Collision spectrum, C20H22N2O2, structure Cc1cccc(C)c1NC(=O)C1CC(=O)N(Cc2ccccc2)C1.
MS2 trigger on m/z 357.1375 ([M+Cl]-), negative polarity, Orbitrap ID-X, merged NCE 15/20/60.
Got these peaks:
MEDIUM (5–30 %): 44.9977 106.0655 120.0812 156.0807 170.0966 174.0915 202.0864 311.0854 357.1371
TALL (> 30 %): 321.1607
